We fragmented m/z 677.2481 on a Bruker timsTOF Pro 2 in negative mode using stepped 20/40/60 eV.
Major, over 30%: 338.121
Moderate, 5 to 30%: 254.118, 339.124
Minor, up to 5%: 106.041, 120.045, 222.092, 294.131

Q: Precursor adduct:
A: [2M-H]-
Q: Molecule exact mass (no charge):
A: 339.1282
Q: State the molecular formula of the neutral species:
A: C17H19F2NO4
Q: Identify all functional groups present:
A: carboxylic acid, amide, methoxy, benzene ring
Q: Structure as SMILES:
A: COc1cc(C(=O)O)ccc1CCNC(=O)C1CC2(C1)CC2(F)F
